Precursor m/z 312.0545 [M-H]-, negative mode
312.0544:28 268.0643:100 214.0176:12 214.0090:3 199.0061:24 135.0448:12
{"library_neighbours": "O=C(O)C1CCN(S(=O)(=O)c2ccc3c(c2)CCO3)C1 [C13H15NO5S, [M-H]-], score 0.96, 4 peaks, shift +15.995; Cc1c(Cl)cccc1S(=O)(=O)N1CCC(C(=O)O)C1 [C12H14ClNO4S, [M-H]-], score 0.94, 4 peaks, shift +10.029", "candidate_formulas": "C13H15NO6S (-0.7 ppm), C7H13F5N3O3P (+1.0 ppm), C15H17Cl2NO2 (-5.9 ppm); 62 CHNOPSFCl formulas within 10 ppm", "formula": "C13H15NO6S", "fragments": "268.0643 C12H14NO4S-, 214.0176 C8H8NO4S-, 199.0061 C8H7O4S-, 135.0448 C8H7O2-", "groups": "carboxylic acid; sulfonamide; benzene ring; pyrrolidine", "smiles": "O=C(O)C1CCN(S(=O)(=O)c2ccc3c(c2)OCCO3)C1", "instrument": "Bruker timsTOF Pro 2", "collision_energy": "20/40/60 eV combined", "ccs": "171.4"}
